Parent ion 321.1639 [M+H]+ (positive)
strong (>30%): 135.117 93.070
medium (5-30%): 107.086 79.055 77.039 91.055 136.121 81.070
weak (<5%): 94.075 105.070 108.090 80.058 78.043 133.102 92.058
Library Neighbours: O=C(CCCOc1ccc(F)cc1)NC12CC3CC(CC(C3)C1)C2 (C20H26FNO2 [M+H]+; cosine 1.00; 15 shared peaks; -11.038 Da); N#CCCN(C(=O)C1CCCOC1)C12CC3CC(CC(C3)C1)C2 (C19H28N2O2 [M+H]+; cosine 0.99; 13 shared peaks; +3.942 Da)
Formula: C17H24N2O2S
Fragments: 135.117 C10H15+; 107.086 C8H11+; 93.070 C7H9+; 81.070 C6H9+; 79.055 C6H7+
Rdbe: 7
Smiles: Cc1cc(NC(=O)C(C)SC23CC4CC(CC(C4)C2)C3)no1
Name: 2-(adamantan-1-ylsulfanyl)-N-(5-methyl-1,2-oxazol-3-yl)propanamide
Instrument: Bruker timsTOF Pro 2
Collision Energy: 60 eV
Ccs: 178.6
